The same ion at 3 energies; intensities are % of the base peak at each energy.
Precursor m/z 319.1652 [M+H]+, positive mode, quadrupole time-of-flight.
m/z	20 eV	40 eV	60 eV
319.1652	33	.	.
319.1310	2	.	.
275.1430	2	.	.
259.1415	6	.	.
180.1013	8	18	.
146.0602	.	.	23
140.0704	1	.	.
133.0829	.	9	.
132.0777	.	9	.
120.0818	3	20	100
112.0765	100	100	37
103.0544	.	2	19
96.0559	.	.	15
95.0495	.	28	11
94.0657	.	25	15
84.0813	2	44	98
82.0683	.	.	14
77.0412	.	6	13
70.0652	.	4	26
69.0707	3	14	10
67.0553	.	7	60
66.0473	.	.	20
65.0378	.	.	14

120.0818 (C8H10N+) becomes the base peak at high energy, while 112.0765 (C6H10NO+) holds that role at low energy.
Formula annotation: C17H22N2O4. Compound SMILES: COC(=O)C(C)c1ccc(NC(=O)C2CCCCC(=O)N2)cc1.
